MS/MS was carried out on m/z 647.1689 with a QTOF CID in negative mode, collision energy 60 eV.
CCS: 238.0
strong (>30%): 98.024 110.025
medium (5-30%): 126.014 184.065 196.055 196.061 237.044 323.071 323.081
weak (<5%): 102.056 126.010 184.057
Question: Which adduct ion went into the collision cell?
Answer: [2M-H]-
Question: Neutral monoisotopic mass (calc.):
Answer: 324.0877
Question: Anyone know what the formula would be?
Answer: C15H17ClN2O4
Question: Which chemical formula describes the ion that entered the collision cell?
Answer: C30H33Cl2N4O8-
Question: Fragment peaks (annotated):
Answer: 237.044 C11H10ClN2O2-; 110.025 C5H4NO2-; 98.024 C4H4NO2-
Question: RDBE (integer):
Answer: 8
Question: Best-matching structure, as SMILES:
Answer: CC(CNC(=O)C1CC(=O)N(c2ccccc2Cl)C1)C(=O)O
Question: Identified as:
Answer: 3-{[1-(2-chlorophenyl)-5-oxopyrrolidin-3-yl]formamido}-2-methylpropanoic acid
